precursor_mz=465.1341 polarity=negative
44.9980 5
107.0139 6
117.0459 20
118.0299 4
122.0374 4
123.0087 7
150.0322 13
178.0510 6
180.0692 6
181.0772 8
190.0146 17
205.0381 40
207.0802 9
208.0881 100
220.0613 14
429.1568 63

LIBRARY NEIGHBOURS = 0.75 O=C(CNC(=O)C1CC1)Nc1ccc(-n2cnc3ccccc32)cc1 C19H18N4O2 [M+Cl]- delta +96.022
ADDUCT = [M+Cl]-
FORMULA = C24H22N4O4
NEUTRAL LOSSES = ClH (hydrogen chloride) to 429.1568
SMILES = COc1ccc(C(=O)NCC(=O)Nc2ccc(-n3cnc4ccccc43)cc2)cc1OC
INSTRUMENT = Orbitrap ID-X, MSn scans merged into one pseudo-MS2
COLLISION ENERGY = stepped or merged NCE 15/20/40/60
